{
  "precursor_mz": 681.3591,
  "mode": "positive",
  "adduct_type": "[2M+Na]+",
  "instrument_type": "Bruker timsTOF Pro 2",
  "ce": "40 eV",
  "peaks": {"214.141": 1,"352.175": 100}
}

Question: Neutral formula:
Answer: C17H23N5O2
Question: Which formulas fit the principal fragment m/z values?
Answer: 352.175 C17H23N5NaO2+
